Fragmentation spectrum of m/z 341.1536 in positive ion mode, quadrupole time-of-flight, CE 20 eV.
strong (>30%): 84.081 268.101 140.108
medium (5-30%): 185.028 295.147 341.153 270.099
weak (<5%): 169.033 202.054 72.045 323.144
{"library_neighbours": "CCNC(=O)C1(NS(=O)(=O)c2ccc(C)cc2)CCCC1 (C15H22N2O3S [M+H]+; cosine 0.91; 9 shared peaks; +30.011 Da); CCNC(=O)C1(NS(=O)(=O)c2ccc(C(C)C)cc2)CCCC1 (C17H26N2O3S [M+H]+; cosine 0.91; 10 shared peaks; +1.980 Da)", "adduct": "[M+H]+", "formula": "C16H24N2O4S", "fragments": "295.147 C15H23N2O2S+; 268.101 C13H18NO3S+; 202.054 C8H12NO3S+; 185.028 C8H9O3S+; 169.033 C8H9O2S+; 140.108 C8H14NO+; 84.081 C5H10N+", "rdbe": "6", "smiles": "CCNC(=O)C1(NS(=O)(=O)c2ccc(OCC)cc2)CCCC1"}
